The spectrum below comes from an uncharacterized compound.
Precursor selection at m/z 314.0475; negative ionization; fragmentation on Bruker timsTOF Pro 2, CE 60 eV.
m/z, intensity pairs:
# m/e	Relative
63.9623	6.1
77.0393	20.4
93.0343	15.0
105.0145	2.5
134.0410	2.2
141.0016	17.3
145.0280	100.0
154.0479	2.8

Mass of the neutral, [M-H]- basis: 314.0475 + 1.0073 = 315.0548 Da
Accurate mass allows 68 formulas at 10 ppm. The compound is C14H12F3NO2S (+2.2 ppm, 8 rings plus double bonds).
Annotated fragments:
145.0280 C7H4F3-, loss of C7H7NO2S
141.0016 C6H5O2S-, loss of C8H6F3N
77.0393 C6H5-, loss of C8H6F3NO2S
63.9623 O2S-, loss of C14H11F3N
What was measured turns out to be O=S(=O)(NCc1ccc(C(F)(F)F)cc1)c1ccccc1, i.e. C14H12F3NO2S.
